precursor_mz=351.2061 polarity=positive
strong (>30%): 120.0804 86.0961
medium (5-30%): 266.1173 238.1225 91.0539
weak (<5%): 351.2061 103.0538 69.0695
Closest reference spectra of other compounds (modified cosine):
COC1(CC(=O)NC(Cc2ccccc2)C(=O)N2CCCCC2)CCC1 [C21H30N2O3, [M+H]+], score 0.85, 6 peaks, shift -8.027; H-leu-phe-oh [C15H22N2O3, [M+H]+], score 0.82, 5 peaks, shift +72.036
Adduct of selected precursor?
[M+H]+
Formula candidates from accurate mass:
C19H30ClF3 (0.0 ppm), C22H26N2O2 (-1.7 ppm), C13H28FN6O2P (-2.0 ppm), C15H23FN8O (+2.7 ppm); 17 CHNOPSFCl formulas within 5 ppm
Predicted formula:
C22H26N2O2
Losses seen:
C5H11N (piperidine) to 266.1173
Inferred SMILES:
O=C(Cc1ccccc1)NC(Cc1ccccc1)C(=O)N1CCCCC1
Instrument:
Orbitrap ID-X
CE:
NCE 15/20/60 merged
